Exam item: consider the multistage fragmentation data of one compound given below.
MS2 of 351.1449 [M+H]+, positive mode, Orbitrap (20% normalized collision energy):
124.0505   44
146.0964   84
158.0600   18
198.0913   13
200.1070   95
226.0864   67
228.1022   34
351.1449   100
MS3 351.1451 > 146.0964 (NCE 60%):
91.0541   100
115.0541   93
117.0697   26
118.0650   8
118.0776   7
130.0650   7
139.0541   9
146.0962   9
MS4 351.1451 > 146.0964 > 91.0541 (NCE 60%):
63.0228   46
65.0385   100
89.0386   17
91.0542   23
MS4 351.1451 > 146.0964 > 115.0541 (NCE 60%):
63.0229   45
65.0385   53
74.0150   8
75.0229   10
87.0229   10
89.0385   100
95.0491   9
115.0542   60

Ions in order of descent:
C19H19N4O3+ -(C9H7N3O3)-> C10H12N+ -(C3H5N)-> C7H7+
C19H19N4O3+ -(C9H7N3O3)-> C10H12N+ -(CH5N)-> C9H7+
Formula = C19H18N4O3
Smiles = Cc1nc(-c2noc(C3CC(=O)N(c4ccc5c(c4)CCC5)C3)n2)co1
